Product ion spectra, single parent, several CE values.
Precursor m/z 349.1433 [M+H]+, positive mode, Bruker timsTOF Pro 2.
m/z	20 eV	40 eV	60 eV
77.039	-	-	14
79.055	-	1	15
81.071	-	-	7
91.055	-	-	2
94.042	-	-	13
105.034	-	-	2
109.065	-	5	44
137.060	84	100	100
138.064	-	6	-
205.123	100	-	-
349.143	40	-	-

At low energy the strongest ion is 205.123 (C13H17O2+), but at high energy 137.060 (C8H9O2+) outgrows it.
Determine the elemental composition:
C17H21ClN4O2
Predicted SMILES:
c1(N)ncnc(NCc2ccc(OC)cc2OC2CCCC2)c1Cl
